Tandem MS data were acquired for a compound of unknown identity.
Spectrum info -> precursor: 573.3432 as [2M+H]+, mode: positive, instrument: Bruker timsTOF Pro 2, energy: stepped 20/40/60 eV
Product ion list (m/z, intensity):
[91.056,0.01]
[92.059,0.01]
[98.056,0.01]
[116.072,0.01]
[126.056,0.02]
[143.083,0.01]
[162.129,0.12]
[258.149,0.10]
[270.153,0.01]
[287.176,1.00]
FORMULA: C17H22N2O2
GROUPS: amide; lactam; benzene ring; pyrrolidine
SMILES: C1(C(=O)N2CCCC2Cc2ccccc2)CCC(=O)NC1
